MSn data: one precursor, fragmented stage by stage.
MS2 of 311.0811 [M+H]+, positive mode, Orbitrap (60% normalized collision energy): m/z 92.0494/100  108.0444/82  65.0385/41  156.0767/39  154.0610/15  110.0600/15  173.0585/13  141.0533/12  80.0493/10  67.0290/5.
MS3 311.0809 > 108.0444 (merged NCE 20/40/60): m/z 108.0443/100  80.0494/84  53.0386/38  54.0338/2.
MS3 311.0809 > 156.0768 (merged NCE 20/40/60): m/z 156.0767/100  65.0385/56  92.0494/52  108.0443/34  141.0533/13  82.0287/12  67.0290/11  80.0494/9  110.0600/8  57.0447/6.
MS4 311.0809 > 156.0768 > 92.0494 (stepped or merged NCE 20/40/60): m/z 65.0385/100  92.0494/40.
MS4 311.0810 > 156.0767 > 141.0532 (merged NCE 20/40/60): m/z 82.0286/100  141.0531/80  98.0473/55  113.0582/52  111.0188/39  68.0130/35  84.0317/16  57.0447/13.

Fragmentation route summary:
C12H15N4O4S+ -(C6H5NO2S)-> C6H10N3O2+ -(H4N2O2)-> C6H6N+
C12H15N4O4S+ -(C6H5NO2S)-> C6H10N3O2+ -(CH3)-> C5H7N3O2+
Q: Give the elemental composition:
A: C12H14N4O4S
Q: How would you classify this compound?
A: Benzenoids > Benzene and substituted derivatives > Benzenesulfonamides
Q: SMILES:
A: COc1cc(NS(=O)(=O)c2ccc(N)cc2)nc(OC)n1
Q: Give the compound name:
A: sulfadimethoxine
